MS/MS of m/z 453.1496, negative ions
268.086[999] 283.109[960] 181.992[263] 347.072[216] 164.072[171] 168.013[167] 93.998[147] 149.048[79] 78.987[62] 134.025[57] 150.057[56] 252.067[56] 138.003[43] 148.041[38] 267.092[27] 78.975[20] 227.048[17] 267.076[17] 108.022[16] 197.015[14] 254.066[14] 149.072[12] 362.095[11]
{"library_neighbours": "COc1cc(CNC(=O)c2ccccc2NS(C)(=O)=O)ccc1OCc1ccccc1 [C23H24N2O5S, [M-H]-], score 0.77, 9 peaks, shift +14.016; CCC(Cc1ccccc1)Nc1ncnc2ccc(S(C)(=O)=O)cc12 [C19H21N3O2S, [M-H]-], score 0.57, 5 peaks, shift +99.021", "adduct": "[M-H]-", "formula": "C24H26N2O5S", "fragments": "283.109 C16H15N2O3-; 181.992 C7H4NO3S-; 168.013 C7H6NO2S-; 164.072 C9H10NO2-; 138.003 C6H4NOS-; 93.998 CH4NO2S-; 78.987 CH3O2S-", "rdbe": "13", "smiles": "COc1cc(CN(C)C(=O)c2ccccc2NS(C)(=O)=O)ccc1OCc1ccccc1", "name": "N-{[4-(benzyloxy)-3-methoxyphenyl]methyl}-2-methanesulfonamido-N-methylbenzamide", "instrument": "Bruker timsTOF Pro 2", "collision_energy": "40 eV", "ccs": "206.1"}
